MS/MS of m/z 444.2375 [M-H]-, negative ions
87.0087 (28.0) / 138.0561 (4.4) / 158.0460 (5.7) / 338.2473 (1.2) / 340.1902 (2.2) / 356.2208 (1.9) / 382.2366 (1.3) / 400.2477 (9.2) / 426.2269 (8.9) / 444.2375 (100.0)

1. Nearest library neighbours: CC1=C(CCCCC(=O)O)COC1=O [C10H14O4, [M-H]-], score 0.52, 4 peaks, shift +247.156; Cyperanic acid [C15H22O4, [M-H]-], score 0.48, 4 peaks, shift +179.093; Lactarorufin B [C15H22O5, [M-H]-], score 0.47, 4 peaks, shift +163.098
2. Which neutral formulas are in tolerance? C18H32FN7O5 (-0.3 ppm), C18H40FN3O4S2 (+0.8 ppm), C19H40ClNO8 (+1.2 ppm), C25H35NO6 (-3.7 ppm), C16H37FN5O6P (-4.0 ppm); 44 CHNOPSFCl formulas within 5 ppm
3. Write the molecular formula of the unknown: C25H35NO6
4. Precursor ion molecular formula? C25H34NO6-
5. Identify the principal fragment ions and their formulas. 426.2269 C25H32NO5-; 400.2477 C24H34NO4-; 87.0087 C3H3O3-
6. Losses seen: H2O (water) to 426.2269; CO2 (carbon dioxide) to 400.2477
7. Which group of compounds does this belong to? Sesquiterpenoids
8. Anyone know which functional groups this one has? carboxylic acid, lactam, ketone, alcohol
9. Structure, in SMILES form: CC=C(C)C1C=CC2CC(C)CC(C)C2C1C(O)=C1C(=O)NC(CC(C)(O)C(=O)O)C1=O
10. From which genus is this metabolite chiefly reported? Chaetomium
11. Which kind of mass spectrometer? Orbitrap ID-X
12. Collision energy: NCE 20
